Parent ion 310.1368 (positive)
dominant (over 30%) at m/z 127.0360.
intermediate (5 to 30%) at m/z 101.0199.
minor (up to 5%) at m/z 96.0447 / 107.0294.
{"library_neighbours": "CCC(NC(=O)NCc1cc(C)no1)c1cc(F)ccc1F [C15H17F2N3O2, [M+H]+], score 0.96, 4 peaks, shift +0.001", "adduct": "[M+H]+", "neutral_mass": "309.1289", "formula": "C15H17F2N3O2", "rdbe": "8", "smiles": "CCC(NC(=O)NCc1cc(C)no1)c1ccc(F)cc1F", "instrument": "Bruker timsTOF Pro 2", "collision_energy": "60 eV", "ccs": "168.6"}
